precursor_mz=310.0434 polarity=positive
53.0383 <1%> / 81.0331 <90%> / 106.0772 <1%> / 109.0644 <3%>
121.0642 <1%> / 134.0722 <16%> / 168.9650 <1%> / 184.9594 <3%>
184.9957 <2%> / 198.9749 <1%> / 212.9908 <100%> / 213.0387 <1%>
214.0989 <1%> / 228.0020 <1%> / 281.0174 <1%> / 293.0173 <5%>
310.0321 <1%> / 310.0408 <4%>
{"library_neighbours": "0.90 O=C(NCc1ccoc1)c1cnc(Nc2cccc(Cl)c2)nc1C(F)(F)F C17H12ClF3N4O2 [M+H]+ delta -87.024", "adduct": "[M+H]+", "neutral_mass": "309.0364", "formula": "C14H16BrNO2", "smiles": "CCOc1ccc(Br)cc1CNCc1ccco1", "instrument": "Orbitrap ID-X", "collision_energy": "NCE 20"}
